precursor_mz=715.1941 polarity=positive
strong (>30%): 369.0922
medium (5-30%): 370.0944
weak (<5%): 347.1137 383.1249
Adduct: [2M+Na]+
Formula: C14H22N2O4S2
Instrument: Bruker timsTOF Pro 2
Collision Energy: 40 eV
Ccs: 242.3
